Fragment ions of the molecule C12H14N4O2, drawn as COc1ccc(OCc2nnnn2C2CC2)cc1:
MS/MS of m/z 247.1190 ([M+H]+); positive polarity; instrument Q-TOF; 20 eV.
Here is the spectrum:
MID-SIZE PEAKS (5 to 30%): 109.065 [C7H9O+], 161.061, 204.104, 247.121 [C12H15N4O2+]
BIG PEAKS (over 30%): 124.052 [C5H6N3O+], 137.060 [C8H9O2+]
CCS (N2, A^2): 157.0
